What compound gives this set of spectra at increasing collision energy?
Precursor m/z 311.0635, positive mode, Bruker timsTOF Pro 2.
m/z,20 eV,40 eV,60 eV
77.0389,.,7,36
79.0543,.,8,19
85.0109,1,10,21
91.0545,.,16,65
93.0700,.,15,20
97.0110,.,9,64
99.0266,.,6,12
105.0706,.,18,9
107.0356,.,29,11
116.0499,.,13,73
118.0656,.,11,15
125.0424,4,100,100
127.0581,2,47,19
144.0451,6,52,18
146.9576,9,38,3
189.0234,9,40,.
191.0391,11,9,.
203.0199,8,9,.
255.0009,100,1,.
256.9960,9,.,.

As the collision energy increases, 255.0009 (C8H7N4O2S2+) gives way to 125.0424 (C7H9S+) as the dominant ion.
ADDUCT: [M+H]+
FRAGMENTS: 255.0009 C8H7N4O2S2+; 146.9576 C4H3O2S2+; 127.0581 C7H11S+; 125.0424 C7H9S+; 107.0356 C4H3N4+; 85.0109 C4H5S+
FORMULA: C12H14N4O2S2
SMILES: CC(C)(C)c1ccc(S(=O)(=O)Nc2[nH]ncc2C#N)s1
